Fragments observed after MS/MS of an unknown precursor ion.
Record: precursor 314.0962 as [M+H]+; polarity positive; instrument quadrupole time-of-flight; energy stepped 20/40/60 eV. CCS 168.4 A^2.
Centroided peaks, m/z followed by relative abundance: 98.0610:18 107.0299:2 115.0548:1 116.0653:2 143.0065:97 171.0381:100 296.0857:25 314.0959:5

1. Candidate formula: C15H17ClFNO3
2. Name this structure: (1s,3s)-3-[2-(4-chloro-2-fluorophenyl)-2-methylpropanamido]cyclobutane-1-carboxylic acid
3. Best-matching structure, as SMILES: C1(C(=O)O)CC(NC(=O)C(C)(C)c2ccc(Cl)cc2F)C1
